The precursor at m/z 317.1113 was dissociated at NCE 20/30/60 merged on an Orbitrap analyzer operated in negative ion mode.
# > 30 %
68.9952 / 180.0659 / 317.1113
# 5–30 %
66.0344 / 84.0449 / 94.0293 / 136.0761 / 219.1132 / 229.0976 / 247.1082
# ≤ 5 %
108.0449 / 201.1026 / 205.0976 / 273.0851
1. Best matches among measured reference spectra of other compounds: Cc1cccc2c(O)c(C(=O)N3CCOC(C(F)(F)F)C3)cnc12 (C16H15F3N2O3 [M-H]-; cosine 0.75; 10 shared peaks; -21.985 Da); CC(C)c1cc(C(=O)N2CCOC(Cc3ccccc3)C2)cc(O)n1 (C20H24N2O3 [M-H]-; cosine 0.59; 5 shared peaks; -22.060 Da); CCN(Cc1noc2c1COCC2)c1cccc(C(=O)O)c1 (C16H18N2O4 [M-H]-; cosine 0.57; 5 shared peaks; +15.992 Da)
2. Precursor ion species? [M-H]-
3. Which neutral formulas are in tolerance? C14H17F3N2O3 (-1.7 ppm), C9H23FN4O3S2 (-3.1 ppm), C12H17ClF2N6 (+4.6 ppm), C9H15FN8O4 (-4.6 ppm); 28 CHNOPSFCl formulas within 5 ppm
4. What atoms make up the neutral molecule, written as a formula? C14H17F3N2O3
5. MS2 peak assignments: 247.1082 C13H15N2O3-; 219.1132 C12H15N2O2-; 136.0761 C8H10NO-; 84.0449 C4H6NO-; 68.9952 CF3-
6. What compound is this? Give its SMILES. O=c1[nH]c(C(C)C)ccc1C(=O)N1CCOC(C(F)(F)F)C1
